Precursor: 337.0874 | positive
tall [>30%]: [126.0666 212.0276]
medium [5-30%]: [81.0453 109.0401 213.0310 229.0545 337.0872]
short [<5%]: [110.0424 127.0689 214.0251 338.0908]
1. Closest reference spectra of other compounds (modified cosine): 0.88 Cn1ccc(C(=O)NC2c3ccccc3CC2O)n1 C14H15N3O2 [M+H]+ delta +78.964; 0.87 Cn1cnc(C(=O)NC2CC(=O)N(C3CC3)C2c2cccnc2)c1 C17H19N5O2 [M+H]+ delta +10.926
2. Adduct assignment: [M+H]+
3. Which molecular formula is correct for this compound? C15H14ClFN4O2
4. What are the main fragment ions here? 212.0276 C10H8ClFNO+; 126.0666 C5H8N3O+; 109.0401 C5H5N2O+
5. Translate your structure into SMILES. O=C(Cc1ccn[nH]1)NC1CC(=O)N(c2ccc(Cl)c(F)c2)C1
6. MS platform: Bruker timsTOF Pro 2
7. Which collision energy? 20 eV
